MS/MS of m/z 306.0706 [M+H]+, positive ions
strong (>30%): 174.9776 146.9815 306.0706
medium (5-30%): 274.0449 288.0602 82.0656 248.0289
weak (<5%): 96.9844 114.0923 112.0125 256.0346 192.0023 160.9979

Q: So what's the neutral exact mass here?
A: 305.0630
Q: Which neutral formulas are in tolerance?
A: C14H12FN3O2S (-0.3 ppm), C8H11F4N3O5 (-0.5 ppm), C13H14ClF2NO3 (+1.0 ppm), C13H11N3O6 (-4.8 ppm); 57 CHNOPSFCl formulas within 10 ppm
Q: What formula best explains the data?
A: C13H14ClF2NO3
Q: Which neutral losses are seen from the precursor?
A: H2O (water) to 288.0602, CH4O (methanol) to 274.0449
Q: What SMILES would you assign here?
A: COC1CC(CO)N(C(=O)c2cc(F)c(Cl)cc2F)C1
Q: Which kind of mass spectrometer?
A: Bruker timsTOF Pro 2
Q: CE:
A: 20/40/60 eV combined
Q: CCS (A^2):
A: 162.3
